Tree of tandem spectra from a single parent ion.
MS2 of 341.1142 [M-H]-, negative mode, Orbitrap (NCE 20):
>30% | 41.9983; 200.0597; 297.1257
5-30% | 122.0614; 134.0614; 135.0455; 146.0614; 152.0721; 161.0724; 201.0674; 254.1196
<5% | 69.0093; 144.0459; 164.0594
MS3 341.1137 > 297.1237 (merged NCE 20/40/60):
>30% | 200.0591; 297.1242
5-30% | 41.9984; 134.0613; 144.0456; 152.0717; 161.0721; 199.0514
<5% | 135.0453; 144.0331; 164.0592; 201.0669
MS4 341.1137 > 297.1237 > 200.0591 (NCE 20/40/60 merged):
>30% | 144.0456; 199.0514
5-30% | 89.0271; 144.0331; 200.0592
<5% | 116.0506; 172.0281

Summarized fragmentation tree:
C18H17N2O5- -(CO2)-> C17H17N2O3- -(C6H9O)-> C11H8N2O2-
FORMULA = C18H18N2O5
SMILES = O=C(NC(C(=O)O)c1ccc2c(c1)CCO2)c1noc2c1CCCC2
